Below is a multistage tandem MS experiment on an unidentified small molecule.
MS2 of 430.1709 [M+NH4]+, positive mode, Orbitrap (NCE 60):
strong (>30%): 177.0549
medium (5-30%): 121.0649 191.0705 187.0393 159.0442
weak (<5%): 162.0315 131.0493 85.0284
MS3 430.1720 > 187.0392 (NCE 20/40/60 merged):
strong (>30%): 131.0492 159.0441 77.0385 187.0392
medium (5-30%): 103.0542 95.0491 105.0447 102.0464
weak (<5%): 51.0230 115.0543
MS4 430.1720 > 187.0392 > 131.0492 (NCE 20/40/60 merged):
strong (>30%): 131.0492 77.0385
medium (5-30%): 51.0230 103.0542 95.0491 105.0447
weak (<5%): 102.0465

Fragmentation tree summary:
C19H28NO10+ -(C8H21NO7)-> C11H7O3+ -(C2O2)-> C9H7O+
{"formula": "C19H24O10", "class": "Organic oxygen compounds > Organooxygen compounds > Carbohydrates and carbohydrate conjugates", "name": "Cnidioside B methyl ester", "smiles": "COC(=O)CCc1cc2ccoc2c(OC)c1OC1OC(CO)C(O)C(O)C1O"}
